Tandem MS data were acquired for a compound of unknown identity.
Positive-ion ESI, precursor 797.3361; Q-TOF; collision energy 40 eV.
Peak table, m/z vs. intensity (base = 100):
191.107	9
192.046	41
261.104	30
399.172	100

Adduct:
[2M+H]+
Neutral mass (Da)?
398.1642
Deduce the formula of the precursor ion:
C44H47F2N4O8+
Which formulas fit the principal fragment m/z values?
191.107 C12H15O2+
How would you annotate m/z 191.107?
C12H15O2+
Molecular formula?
C22H23FN2O4
Equivalents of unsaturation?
12
Functional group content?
amide, lactam, methoxy, benzene ring, pyrrolidine, aryl fluoride
Give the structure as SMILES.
COc1ccc(OC)c(C2CCCN2C(=O)c2cc3c(cc2F)NC(=O)CC3)c1
